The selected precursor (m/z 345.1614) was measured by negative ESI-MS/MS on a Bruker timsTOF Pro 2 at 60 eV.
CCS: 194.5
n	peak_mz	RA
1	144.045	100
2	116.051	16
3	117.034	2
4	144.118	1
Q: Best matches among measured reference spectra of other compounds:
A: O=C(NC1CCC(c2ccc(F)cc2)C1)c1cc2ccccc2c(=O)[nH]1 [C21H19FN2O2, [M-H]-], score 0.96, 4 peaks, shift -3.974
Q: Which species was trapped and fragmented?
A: [M-H]-
Q: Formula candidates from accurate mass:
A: C15H27F4O2P (+0.6 ppm), C22H22N2O2 (+1.6 ppm), C19H23FN2O3 (-1.7 ppm), C10H25F2N6O3P (-2.0 ppm), C20H21F3N2 (+8.6 ppm); 55 CHNOPSFCl formulas within 10 ppm
Q: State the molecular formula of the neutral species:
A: C22H22N2O2
Q: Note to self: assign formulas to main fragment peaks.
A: 144.045 C9H6NO-, 116.051 C8H6N-
Q: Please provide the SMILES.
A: O=C(NC1CCCC(c2ccccc2)C1)c1cc2ccccc2c(=O)[nH]1
